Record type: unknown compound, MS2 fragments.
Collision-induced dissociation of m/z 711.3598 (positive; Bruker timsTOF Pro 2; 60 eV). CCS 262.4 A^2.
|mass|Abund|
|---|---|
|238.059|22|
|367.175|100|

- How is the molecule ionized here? [2M+Na]+
- Formula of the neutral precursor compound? C18H24N4O3
- Which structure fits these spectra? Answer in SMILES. CCC1(C)CN(C(=O)NCCc2nnc(-c3ccccc3)o2)CCO1
